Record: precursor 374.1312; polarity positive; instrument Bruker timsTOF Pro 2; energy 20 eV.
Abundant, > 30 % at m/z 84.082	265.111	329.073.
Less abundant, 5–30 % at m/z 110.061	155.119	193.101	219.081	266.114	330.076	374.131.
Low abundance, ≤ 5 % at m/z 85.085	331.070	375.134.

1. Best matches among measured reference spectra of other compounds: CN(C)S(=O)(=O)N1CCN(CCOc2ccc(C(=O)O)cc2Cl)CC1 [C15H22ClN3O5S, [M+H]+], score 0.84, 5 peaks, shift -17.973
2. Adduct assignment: [M+H]+
3. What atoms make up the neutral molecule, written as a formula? C16H24ClN3O3S
4. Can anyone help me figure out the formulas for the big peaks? 329.073 C14H18ClN2O3S+, 265.111 C14H18ClN2O+, 155.119 C8H15N2O+, 110.061 C6H8NO+, 84.082 C5H10N+
5. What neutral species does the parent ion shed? C2H7N (dimethylamine or ethylamine) to 329.073
6. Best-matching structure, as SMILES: CN(C)S(=O)(=O)C1CCCN(C(=O)NCCc2cccc(Cl)c2)C1
